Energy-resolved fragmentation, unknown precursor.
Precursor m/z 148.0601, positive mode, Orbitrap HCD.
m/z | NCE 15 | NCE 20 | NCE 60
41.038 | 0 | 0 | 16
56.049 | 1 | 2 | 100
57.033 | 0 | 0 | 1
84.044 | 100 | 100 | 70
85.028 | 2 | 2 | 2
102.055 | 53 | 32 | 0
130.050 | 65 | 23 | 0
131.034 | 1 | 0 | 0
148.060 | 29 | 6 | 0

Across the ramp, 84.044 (C4H6NO+) is the base peak at the low end and 56.049 (C3H6N+) at the high end.
1. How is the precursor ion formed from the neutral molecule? [M+H]+
2. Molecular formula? C5H9NO4
3. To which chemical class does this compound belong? Amino acids, peptides, and analogues
4. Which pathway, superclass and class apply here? Amino acids and Peptides / Small peptides / Aminoacids
5. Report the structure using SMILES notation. NC(CCC(=O)O)C(=O)O
6. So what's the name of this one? L-glutamic acid
